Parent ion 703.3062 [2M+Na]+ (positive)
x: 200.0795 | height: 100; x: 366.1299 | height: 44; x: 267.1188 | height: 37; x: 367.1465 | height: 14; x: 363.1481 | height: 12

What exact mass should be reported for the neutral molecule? 340.1569
From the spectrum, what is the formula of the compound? C15H24N4O3S
Translate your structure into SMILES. Cc1cccc(NC(=O)CN(C)S(=O)(=O)N2CCCCC2C)n1
Instrument: Bruker timsTOF Pro 2
Which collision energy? 60 eV
CCS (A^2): 261.6
